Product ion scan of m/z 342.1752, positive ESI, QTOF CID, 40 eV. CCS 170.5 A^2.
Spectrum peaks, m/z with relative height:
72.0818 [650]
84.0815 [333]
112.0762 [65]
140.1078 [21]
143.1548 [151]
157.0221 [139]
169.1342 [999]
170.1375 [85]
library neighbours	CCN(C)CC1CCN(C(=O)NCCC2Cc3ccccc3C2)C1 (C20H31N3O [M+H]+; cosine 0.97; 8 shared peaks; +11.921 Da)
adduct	[M+H]+
candidate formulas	C14H26ClF2N3O2 (-0.7 ppm), C14H28FNO5S (+2.1 ppm), C17H25ClFN3O (+2.7 ppm), C15H21F2N5O2 (+4.7 ppm), C11H28N5O3PS (+8.4 ppm); 39 CHNOPSFCl formulas within 10 ppm
formula	C17H25ClFN3O
fragments	169.1342 C9H17N2O+; 84.0815 C5H10N+; 72.0818 C4H10N+
groups	tertiary amine, urea, benzene ring, pyrrolidine, aryl fluoride, aryl chloride
smiles	CCN(C)CC1CCN(C(=O)NCCc2c(F)cccc2Cl)C1
